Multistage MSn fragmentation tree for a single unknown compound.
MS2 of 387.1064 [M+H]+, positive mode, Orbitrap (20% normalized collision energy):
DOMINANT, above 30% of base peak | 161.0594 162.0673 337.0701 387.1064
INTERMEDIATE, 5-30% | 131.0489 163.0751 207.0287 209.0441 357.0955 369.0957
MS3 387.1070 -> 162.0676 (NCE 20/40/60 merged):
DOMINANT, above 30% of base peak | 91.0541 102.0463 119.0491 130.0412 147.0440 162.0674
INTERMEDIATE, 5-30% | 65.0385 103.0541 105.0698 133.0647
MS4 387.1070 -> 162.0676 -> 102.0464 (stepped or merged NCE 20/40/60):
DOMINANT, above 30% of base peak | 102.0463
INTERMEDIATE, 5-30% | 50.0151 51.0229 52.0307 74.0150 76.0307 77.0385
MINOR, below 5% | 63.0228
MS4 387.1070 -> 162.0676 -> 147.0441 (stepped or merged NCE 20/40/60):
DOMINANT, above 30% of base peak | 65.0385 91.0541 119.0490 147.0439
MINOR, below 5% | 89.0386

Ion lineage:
C20H19O8+ -(C10H9O6)-> C10H10O2+ -(C2H4O2)-> C8H6+
C20H19O8+ -(C10H9O6)-> C10H10O2+ -(CH3)-> C9H7O2+
{"formula": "C20H18O8", "name": "Cleomiscosin A", "smiles": "COc1cc(C2Oc3c(OC)cc4ccc(=O)oc4c3OC2CO)ccc1O"}
